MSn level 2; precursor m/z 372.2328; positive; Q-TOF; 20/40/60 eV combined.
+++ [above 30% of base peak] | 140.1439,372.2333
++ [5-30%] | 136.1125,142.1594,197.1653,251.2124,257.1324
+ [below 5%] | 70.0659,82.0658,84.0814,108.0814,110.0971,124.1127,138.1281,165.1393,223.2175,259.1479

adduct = [M+H]+
formula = C18H33N3O3S
fragments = 257.1324 C12H21N2O2S+, 251.2124 C15H27N2O+, 197.1653 C11H21N2O+, 140.1439 C9H18N+, 136.1125 C9H14N+
groups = lactam, tertiary amine, sulfonamide, piperidine
smiles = CC(C)(C)CN1CCCC(N2CCC(N3CCCS3(=O)=O)CC2)C1=O
